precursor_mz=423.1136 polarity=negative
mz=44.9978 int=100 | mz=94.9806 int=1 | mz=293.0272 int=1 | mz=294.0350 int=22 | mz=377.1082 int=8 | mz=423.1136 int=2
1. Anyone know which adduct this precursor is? [M+HCOO]-
2. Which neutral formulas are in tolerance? C28H14N2 (-0.8 ppm), C11H18F4N4O6 (-2.2 ppm), C17H16F6N2O (-3.4 ppm), C25H15FN2O (-3.8 ppm); 68 CHNOPSFCl formulas within 5 ppm
3. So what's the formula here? C17H16F6N2O
4. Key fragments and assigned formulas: 377.1082 C17H15F6N2O-
5. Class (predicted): Organoheterocyclic compounds > Quinolines and derivatives > 4-quinolinemethanols
6. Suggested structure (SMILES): OC(c1cc(C(F)(F)F)nc2c(C(F)(F)F)cccc12)C1CCCCN1
7. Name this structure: mefloquine
8. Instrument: Orbitrap ID-X
9. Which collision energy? 15% (normalized)
